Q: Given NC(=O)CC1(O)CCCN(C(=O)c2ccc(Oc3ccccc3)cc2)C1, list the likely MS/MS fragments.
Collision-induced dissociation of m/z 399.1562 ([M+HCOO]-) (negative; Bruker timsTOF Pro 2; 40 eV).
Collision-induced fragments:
m/z | Relative intensity | assignment
294.1145 | 100 | C18H16NO3-
276.1015 | 14 | C18H14NO2-
169.0656 | 11 | C12H9O-
251.0557 | 8 | 
96.0449 | 5 | C5H6NO-
276.1112 | 5 | C14H16N2O4-
295.1080 | 4 | C17H15N2O3-
295.1113 | 4 | C17H15N2O3-
